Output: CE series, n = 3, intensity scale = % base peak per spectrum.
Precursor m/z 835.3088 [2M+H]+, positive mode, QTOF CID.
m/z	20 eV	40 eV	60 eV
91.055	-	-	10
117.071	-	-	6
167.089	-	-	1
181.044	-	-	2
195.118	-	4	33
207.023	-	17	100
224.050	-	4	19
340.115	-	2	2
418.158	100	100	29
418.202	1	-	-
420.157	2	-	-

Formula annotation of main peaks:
195.118 C15H15+
Which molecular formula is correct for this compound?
C24H23N3O2S
Structure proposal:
Cc1c(C(=O)NCC(C)(c2ccccc2)c2ccccc2)sc2ncn(C)c(=O)c12
